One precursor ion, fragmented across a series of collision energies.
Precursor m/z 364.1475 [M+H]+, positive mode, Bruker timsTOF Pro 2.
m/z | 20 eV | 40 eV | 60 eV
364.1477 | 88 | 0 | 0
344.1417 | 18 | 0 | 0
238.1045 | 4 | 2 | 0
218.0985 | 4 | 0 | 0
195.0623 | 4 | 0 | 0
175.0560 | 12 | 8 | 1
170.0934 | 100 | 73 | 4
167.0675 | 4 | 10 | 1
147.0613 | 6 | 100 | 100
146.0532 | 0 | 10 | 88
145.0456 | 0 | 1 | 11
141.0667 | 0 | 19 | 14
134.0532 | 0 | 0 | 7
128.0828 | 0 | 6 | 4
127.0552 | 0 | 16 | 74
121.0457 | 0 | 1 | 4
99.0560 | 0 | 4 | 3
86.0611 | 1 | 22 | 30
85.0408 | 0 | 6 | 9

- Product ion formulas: 344.1417 C18H19FN3O3+; 127.0552 C7H8FO+; 86.0611 C4H8NO+
- Which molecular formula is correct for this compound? C18H19F2N3O3
- Candidate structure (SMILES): Cc1nnc(C2CN(C(=O)C3CC(F)(c4cccc(F)c4)C3)CCO2)o1
